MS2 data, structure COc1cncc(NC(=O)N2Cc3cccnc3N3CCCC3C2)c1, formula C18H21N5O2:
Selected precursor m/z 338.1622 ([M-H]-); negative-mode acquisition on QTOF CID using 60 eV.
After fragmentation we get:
# intense (> 30 %)
93.0455; 108.0328
# moderate (5–30 %)
80.0381; 82.0660; 117.0469; 119.0260; 123.0563; 135.0191; 186.1037
# faint (≤ 5 %)
81.0215; 106.0178; 118.0670; 158.0729; 184.0891; 187.1067
